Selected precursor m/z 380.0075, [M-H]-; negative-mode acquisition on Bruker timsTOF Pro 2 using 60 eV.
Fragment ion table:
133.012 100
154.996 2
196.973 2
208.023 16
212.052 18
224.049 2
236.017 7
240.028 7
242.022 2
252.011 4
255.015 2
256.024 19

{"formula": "C16H12FNO5S2", "smiles": "COc1cc(C(=O)O)c(F)cc1NS(=O)(=O)c1csc2ccccc12", "name": "4-(1-benzothiophene-3-sulfonamido)-2-fluoro-5-methoxybenzoic acid"}
